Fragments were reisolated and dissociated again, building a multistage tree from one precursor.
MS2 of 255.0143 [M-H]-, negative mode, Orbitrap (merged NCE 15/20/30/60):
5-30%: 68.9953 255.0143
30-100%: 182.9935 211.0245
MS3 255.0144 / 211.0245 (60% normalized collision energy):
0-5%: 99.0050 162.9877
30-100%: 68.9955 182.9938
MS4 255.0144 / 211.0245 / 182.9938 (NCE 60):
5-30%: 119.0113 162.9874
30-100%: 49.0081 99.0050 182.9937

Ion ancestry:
C8H7ClF3N2O2-, minus CO2 gives C7H7ClF3N2-, minus C2H4 gives C5H3ClF3N2-
1. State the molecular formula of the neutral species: C8H8ClF3N2O2
2. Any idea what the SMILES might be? Cc1c(Cl)c(C(F)(F)F)nn1C(C)C(=O)O
